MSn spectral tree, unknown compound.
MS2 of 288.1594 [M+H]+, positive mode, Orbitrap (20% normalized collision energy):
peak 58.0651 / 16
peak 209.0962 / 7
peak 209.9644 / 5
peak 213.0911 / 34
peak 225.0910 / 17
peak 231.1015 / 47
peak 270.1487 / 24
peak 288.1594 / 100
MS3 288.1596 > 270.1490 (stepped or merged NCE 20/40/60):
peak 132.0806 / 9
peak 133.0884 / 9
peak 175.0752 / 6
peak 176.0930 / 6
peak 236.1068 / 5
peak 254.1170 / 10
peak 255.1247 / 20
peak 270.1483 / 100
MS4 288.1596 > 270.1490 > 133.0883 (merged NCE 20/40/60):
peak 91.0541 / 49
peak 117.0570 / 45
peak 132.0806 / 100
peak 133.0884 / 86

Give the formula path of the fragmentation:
C17H22NO3+ -(H2O)-> C17H20NO2+ -(C8H9O2)-> C9H11N+
Based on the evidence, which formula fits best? C17H21NO3
What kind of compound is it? Amaryllidaceae alkaloids / Galanthamine-type amaryllidaceae alkaloids
What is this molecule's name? galanthamine
Top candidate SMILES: COc1ccc2c3c1OC1CC(O)C=CC31CCN(C)C2
Which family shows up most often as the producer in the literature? Amaryllidaceae
